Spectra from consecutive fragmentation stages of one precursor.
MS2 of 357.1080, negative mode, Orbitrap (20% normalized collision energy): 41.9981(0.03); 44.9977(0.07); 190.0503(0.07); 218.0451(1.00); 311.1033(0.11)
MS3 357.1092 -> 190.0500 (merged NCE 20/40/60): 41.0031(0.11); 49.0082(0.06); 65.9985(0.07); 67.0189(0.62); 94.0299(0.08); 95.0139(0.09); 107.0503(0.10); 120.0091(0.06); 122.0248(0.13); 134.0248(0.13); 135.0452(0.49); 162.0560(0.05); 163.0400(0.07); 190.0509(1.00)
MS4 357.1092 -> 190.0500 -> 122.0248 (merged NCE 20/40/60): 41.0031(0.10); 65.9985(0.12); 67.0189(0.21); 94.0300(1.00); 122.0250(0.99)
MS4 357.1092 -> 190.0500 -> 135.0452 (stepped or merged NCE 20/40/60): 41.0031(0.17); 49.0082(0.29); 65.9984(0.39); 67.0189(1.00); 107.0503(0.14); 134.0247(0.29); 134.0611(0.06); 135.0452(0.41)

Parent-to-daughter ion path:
C18H17N2O6- -(C8H9NO3)-> C10H8NO3- -(C4H4O)-> C6H4NO2-
C18H17N2O6- -(C8H9NO3)-> C10H8NO3- -(C2HNO)-> C8H7O2-
Q: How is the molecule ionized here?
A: [M+HCOO]-
Q: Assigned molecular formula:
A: C17H16N2O4
Q: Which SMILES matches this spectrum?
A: O=C(NCC(O)c1ccc(-c2ccco2)o1)Nc1ccccc1
